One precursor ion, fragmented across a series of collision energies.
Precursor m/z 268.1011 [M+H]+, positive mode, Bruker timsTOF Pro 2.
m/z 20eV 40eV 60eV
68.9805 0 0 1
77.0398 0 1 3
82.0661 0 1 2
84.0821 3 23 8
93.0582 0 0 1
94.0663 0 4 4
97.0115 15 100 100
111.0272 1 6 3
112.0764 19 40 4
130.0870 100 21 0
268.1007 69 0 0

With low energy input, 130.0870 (C6H12NO2+) is the prominent product ion; with high energy input, 97.0115 (C5H5S+) is.
Top-ranked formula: C13H17NO3S
Putative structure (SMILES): O=C(O)C1CCN(C(=O)CCc2cccs2)CC1
